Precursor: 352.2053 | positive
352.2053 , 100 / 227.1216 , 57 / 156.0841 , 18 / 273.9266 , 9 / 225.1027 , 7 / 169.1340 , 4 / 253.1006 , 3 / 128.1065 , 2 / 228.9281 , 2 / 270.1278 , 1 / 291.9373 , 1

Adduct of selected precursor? [M+H]+
Which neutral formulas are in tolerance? C18H29N3O2S (-0.1 ppm), C20H30ClNO2 (+4.3 ppm), C15H27F6NO (-4.7 ppm); 17 CHNOPSFCl formulas within 5 ppm
Formula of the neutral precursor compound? C18H29N3O2S
Assign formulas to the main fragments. 227.1216 C11H19N2OS+, 169.1340 C9H17N2O+, 156.0841 C8H14NS+
Precursor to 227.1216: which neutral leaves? C7H11NO
Structure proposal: CC(C)(C)c1csc(C2CN(C(=O)NC3CCCCC3)CCO2)n1
Instrument: Orbitrap ID-X
CE: NCE 20
